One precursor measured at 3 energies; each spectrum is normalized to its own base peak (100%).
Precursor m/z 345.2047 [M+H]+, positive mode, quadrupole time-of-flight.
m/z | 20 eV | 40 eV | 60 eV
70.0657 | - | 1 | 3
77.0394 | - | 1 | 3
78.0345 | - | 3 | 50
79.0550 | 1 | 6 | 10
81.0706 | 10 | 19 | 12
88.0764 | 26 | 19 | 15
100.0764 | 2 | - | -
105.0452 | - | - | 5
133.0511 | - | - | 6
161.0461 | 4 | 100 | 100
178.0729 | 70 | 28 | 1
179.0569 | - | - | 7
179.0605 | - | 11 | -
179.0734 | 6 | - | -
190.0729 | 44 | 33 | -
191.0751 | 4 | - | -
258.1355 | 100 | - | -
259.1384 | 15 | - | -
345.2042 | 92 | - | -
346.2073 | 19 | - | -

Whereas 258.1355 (C13H16N5O+) is the most intense fragment under gentle conditions, 161.0461 (C7H5N4O+) prevails under harsh ones.
Q: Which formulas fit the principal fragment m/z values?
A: 258.1355 C13H16N5O+; 190.0729 C8H8N5O+; 178.0729 C7H8N5O+; 161.0461 C7H5N4O+; 88.0764 C4H10NO+; 81.0706 C6H9+; 79.0550 C6H7+; 78.0345 C5H4N+
Q: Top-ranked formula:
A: C17H24N6O2
Q: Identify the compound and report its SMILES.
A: Cn1nnc2c(C(=O)N3CCC(C)(N4CCOCC4)CC3)ccnc21
Q: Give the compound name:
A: 4-(4-methyl-1-{3-methyl-3H-[1,2,3]triazolo[4,5-b]pyridine-7-carbonyl}piperidin-4-yl)morpholine
